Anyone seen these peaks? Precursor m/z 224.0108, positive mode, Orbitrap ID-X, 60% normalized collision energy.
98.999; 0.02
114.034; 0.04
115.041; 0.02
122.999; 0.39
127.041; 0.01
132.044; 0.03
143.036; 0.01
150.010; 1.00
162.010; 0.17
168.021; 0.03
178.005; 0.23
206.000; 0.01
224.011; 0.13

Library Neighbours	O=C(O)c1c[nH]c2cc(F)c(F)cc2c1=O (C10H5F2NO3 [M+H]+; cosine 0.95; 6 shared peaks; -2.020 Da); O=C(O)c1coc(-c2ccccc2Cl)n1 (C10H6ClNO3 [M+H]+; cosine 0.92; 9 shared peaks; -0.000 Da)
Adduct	[M+H]+
Candidate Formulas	C10H6ClNO3 (-0.4 ppm), C11HF4N (-4.4 ppm), C5H9ClF3NOS (-4.6 ppm), C6H7FNO5P (-4.8 ppm); 11 CHNOPSFCl formulas within 5 ppm
Formula	C10H6ClNO3
Rdbe	8
Groups	carboxylic acid; benzene ring; pyridine; aryl chloride
Smiles	O=C(O)c1c[nH]c2ccc(Cl)cc2c1=O
